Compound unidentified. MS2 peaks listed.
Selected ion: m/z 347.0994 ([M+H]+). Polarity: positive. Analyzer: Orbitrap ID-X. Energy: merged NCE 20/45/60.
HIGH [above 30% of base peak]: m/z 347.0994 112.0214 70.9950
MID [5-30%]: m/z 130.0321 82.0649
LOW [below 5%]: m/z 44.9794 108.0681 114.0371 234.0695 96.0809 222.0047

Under [M+H]+, neutral M equals 347.0994 - 1.0073 = 346.0921 Da.
52 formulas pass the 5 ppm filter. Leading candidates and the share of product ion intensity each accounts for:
C16H18N4OS2 -0.2 ppm, 100%
C10H17F3N4O4S -0.4 ppm, 100%
C15H20ClFN2O2S +0.9 ppm, 99%
C13H16F2N4O3S +2.9 ppm, 100%
C13H19FN4O2S2 -3.5 ppm, 100%
Tied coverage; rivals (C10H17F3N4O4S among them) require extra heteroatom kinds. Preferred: C16H18N4OS2, -0.2 ppm, RDBE 10.
Key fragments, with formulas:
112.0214 C5H6NS+, loss of C11H13N3OS
82.0649 C5H8N+, loss of C11H11N3OS2
Output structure C1(c2nnc(-c3ccsc3)o2)CCN(Cc2csc(C)n2)CC1, formula C16H18N4OS2.
Isomers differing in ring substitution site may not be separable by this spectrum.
